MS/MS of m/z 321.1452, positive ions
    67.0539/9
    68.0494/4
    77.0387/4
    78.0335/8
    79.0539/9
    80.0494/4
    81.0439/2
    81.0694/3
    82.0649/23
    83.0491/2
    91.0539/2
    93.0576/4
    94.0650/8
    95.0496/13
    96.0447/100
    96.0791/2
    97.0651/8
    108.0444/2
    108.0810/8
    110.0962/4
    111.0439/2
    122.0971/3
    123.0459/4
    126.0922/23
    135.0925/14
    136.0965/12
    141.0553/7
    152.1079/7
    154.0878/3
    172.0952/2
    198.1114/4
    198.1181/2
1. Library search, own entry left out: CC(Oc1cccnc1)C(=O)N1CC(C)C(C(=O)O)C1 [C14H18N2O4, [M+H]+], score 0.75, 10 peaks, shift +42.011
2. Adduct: [M+H]+
3. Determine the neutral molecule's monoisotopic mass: 320.1372
4. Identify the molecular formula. C16H20N2O5
5. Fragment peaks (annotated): 135.0925 C8H11N2+; 126.0922 C7H12NO+; 96.0447 C5H6NO+; 95.0496 C6H7O+; 82.0649 C5H8N+
6. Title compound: (3aS,7aS)-2-[2-(pyridin-3-yloxy)propanoyl]-octahydropyrano[3,4-c]pyrrole-7a-carboxylic acid
7. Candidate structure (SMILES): CC(Oc1cccnc1)C(=O)N1CC2COCCC2(C(=O)O)C1
8. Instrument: Bruker timsTOF Pro 2
9. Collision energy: 60 eV
10. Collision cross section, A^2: 172.7
